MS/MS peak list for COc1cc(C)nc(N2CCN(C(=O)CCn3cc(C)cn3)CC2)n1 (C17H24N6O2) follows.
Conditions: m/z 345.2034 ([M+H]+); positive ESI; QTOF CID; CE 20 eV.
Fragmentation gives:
large (over 30%): [263.1508 137.0715 345.2043]
medium (5 to 30%): [83.0612]
small (up to 5%): [209.1402]
CCS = 183.9
